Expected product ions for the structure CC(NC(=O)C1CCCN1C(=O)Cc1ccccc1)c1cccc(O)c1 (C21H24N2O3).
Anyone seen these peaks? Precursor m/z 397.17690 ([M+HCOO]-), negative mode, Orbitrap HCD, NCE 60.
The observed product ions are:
strong (>30%): 119.04994 [C8H7O-] 233.12972 [C13H17N2O2-] 44.99773
medium (5-30%): 113.07176 [C5H9N2O-] 136.07658 [C8H10NO-]
weak (<5%): 215.11861 [C13H15N2O-]
